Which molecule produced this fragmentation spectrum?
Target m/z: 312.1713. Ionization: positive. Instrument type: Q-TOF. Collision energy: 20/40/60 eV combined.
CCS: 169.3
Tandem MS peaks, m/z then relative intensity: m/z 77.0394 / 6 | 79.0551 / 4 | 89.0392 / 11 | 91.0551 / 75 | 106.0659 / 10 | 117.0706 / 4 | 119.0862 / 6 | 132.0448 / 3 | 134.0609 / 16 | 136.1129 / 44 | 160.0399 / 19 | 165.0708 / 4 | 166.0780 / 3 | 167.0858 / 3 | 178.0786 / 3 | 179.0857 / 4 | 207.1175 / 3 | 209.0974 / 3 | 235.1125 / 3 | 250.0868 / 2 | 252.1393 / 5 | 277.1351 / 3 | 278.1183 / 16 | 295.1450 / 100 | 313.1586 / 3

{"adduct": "[M+H]+", "neutral_losses": "H3N (ammonia) to 295.1450", "formula": "C18H21N3O2", "smiles": "NC(=O)c1cccc(CNC(=O)NCCCc2ccccc2)c1"}
